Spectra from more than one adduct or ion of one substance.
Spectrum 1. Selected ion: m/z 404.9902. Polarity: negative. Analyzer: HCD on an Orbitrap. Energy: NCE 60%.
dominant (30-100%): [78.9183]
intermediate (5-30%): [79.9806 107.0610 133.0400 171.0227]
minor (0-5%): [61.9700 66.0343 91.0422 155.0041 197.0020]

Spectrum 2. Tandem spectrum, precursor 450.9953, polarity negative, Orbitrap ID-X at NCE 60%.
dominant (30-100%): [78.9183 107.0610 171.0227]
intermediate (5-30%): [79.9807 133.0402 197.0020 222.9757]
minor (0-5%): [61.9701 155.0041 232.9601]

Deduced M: 405.9975 from 404.9902 as [M-H]-, 405.9971 from 450.9953 as [M+HCOO]-.
- Elemental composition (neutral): C17H15BrN2O3S
- Fragmentation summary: from the [M+HCOO]- precursor, 222.9757 C10H8BrO-; 197.0020 C7H5N2O3S-; 171.0227 C6H7N2O2S-; 79.9807 H2NO2S-; 78.9183 Br-
- In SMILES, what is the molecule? O=S(N)(=O)c1cccc(NC(=O)C2C3Cc4c(Br)cccc4C32)c1
